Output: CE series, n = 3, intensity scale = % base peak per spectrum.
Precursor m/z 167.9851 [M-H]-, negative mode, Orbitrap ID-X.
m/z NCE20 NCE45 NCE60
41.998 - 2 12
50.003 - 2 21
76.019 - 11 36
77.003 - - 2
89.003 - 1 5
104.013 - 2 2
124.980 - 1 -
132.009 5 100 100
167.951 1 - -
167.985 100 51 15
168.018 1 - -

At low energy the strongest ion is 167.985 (C7H3ClNO2-), but at high energy 132.009 (C7H2NO2-) outgrows it.
Fragmentation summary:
132.009 C7H2NO2-, 41.998 CNO-
Give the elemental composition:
C7H4ClNO2
Superclass/class:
Benzoxazoles / Benzoxazolones
Predicted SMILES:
c1c(Cl)ccc2oc(=O)[nH]c12
Compound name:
chlorzoxazone
